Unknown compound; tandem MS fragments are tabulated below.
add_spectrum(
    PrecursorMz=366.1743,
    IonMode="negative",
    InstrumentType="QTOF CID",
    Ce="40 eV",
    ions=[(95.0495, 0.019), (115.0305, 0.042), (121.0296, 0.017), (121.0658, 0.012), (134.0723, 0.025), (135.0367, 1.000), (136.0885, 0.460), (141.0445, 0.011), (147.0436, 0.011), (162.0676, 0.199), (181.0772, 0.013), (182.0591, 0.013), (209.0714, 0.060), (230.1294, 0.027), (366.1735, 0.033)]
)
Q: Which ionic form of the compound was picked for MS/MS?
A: [M-H]-
Q: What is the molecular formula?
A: C20H22FN5O
Q: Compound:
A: 1-(4-cyano-2-fluorophenyl)-N-[3-(2-methylcyclopropyl)-1H-pyrazol-5-yl]piperidine-4-carboxamide
Q: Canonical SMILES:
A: CC1CC1c1cc(NC(=O)C2CCN(c3ccc(C#N)cc3F)CC2)[nH]n1
